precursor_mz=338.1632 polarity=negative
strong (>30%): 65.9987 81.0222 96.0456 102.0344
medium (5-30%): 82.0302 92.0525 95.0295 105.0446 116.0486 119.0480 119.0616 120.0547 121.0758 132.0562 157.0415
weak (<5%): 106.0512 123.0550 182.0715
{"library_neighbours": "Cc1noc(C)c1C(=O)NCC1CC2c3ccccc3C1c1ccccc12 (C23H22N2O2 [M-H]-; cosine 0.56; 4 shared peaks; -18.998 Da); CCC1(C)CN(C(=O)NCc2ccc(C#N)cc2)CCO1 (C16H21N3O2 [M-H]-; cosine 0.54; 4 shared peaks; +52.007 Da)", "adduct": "[M-H]-", "candidate_formulas": "C12H27Cl2N7 (-0.1 ppm), C9H23FN9O2P (+2.5 ppm), C18H21N5O2 (+2.8 ppm), C12H23F2N5O4 (-3.9 ppm); 32 CHNOPSFCl formulas within 10 ppm", "formula": "C18H21N5O2", "smiles": "Cn1cc(C2(C)CN(C(=O)NCc3cccc(C#N)c3)CCO2)cn1", "name": "N-[(3-cyanophenyl)methyl]-2-methyl-2-(1-methyl-1H-pyrazol-4-yl)morpholine-4-carboxamide", "instrument": "Bruker timsTOF Pro 2", "collision_energy": "60 eV", "ccs": "183.4"}
